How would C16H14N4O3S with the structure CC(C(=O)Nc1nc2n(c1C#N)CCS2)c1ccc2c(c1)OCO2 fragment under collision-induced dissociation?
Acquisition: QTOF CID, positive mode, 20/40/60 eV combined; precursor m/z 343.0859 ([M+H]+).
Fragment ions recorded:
# M/Z,int
149.0600,999
167.0389,555
343.0861,354
119.0499,281
91.0546,263
121.0650,42
108.0582,25
136.0397,22
CCS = 258.4
